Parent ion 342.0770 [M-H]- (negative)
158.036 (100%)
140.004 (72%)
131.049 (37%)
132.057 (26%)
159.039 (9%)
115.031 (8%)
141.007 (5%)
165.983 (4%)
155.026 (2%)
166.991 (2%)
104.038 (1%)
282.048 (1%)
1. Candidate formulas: C16H14ClN5O2 (+2.0 ppm), C14H15F6NS (+3.9 ppm), C8H19Cl2N9S (-5.4 ppm), C11H14ClF4N5O (+5.8 ppm), C16H19F2NOS2 (-9.7 ppm); 89 CHNOPSFCl formulas within 10 ppm
2. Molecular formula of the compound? C16H14ClN5O2
3. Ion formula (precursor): C16H13ClN5O2-
4. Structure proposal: COc1ccc(Cl)cc1CC(=O)Nc1cccc(-n2cnnn2)c1
5. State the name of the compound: 2-(5-chloro-2-methoxyphenyl)-N-[3-(1H-1,2,3,4-tetrazol-1-yl)phenyl]acetamide
6. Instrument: Bruker timsTOF Pro 2
7. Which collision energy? 40 eV
8. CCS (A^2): 180.8
